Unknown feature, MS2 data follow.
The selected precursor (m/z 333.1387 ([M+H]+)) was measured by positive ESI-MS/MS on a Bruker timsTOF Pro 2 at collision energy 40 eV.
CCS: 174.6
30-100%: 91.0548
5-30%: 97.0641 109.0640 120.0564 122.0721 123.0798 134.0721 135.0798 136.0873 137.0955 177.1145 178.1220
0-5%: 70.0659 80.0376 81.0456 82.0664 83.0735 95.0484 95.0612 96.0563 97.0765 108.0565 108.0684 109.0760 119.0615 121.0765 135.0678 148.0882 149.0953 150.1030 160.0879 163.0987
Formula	C16H20N4O2S
Smiles	CC1CN(S(=O)(=O)Cc2ccccc2)CCN1c1cnccn1
Name	2-(2-methyl-4-phenylmethanesulfonylpiperazin-1-yl)pyrazine
